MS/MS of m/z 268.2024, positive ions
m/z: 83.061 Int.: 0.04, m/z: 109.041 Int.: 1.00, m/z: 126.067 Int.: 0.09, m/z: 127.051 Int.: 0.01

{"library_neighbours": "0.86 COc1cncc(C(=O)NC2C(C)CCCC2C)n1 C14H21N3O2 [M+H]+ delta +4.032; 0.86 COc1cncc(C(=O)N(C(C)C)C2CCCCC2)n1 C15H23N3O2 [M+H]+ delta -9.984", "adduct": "[M+H]+", "candidate_formulas": "C7H25N9S (-0.9 ppm), C14H25N3O2 (+1.7 ppm), C11H26FN3O3 (-2.6 ppm), C9H26ClN7 (+4.9 ppm), C7H22FN9O (+7.4 ppm)", "formula": "C14H25N3O2", "fragments": "126.067 C5H8N3O+; 109.041 C5H5N2O+; 83.061 C4H7N2+", "groups": "amide; alcohol; pyrazole", "smiles": "CCC(C)(CO)NC(=O)c1cnn(C(C)(C)C)c1C", "instrument": "Bruker timsTOF Pro 2", "collision_energy": "40 eV", "ccs": "168.8"}
